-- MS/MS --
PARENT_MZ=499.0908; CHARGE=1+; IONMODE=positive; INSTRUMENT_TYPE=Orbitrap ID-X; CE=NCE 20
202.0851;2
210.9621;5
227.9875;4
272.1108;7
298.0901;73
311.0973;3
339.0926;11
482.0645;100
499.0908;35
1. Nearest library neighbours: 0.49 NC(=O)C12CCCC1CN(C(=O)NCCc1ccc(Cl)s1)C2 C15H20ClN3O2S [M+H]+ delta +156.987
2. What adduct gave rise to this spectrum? [M+H]+
3. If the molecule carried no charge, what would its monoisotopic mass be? 498.0839
4. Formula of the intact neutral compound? C25H23ClN2O3S2
5. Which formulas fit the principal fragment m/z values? 482.0645 C25H21ClNO3S2+, 298.0901 C17H16NO2S+, 272.1108 C16H18NOS+, 227.9875 C9H7ClNO2S+, 210.9621 C9H4ClO2S+
6. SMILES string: O=C1CC(c2ccc(N3CCOCC3)cc2)(c2ccsc2)NC(=O)C1Sc1ccccc1Cl
